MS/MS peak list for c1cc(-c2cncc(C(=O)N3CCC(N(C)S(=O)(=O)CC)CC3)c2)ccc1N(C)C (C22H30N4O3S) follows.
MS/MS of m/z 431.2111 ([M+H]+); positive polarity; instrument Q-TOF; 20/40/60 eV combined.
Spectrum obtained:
<mzs>70.065 183.092 197.108 211.087 211.123 212.131 224.130 225.103 225.139 226.145 227.117 252.142 253.144 254.128 254.164 268.144 281.152 308.176 416.188 431.212</mzs>
<intensities>0.037 0.088 0.273 0.065 0.041 0.120 0.043 0.260 0.095 0.059 0.056 0.126 0.113 0.082 0.078 0.161 0.111 0.048 0.044 1.000</intensities>
<label>"C4H8N+" "C12H11N2+" "C13H13N2+" "C13H11N2O+" "" "" "" "C14H13N2O+" "C15H17N2+" "" "" "" "" "C15H16N3O+" "C16H20N3+" "C16H18N3O+" "" "C19H22N3O+" "C21H28N4O3S+" "C22H31N4O3S+"</label>
CCS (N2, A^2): 212.5
